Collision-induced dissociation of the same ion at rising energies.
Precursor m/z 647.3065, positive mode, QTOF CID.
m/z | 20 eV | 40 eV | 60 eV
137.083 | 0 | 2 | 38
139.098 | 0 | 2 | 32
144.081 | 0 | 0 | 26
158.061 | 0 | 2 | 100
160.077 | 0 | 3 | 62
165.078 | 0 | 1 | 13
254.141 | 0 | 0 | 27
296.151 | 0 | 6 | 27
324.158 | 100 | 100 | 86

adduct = [2M+H]+
fragments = 324.158 C16H18N7O+, 165.078 C7H9N4O+, 139.098 C6H11N4+, 137.083 C6H9N4+
formula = C16H17N7O
name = 4-{3-methyl-5H,6H,7H,8H-[1,2,4]triazolo[4,3-a]pyrazine-7-carbonyl}-1-(4-methylphenyl)-1H-1,2,3-triazole
smiles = Cc1ccc(-n2cc(C(=O)N3CCn4c(C)nnc4C3)nn2)cc1
